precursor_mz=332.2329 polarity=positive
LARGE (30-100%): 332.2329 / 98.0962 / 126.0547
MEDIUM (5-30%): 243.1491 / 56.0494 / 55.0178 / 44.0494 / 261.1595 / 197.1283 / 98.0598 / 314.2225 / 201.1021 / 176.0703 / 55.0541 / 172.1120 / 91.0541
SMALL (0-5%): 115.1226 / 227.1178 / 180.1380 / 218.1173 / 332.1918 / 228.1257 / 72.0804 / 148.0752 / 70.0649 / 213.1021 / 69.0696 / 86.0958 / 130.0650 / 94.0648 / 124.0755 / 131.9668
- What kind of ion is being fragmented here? [M+H]+
- Determine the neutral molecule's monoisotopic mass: 331.2260
- Predicted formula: C19H29N3O2
- The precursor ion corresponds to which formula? C19H30N3O2+
- Best-matching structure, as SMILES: CC(C)c1ccc(NC(=O)CCC(=O)NCCN2CCCC2)cc1
- Instrument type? Orbitrap ID-X, MSn scans merged into one pseudo-MS2
- Collision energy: NCE 20/30/40/60 merged
